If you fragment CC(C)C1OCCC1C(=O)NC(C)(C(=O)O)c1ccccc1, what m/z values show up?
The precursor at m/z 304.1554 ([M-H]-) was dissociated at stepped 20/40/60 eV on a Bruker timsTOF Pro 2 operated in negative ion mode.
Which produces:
# > 30 %
230.157 242.156 260.166
# ≤ 5 %
95.086 131.040 188.110
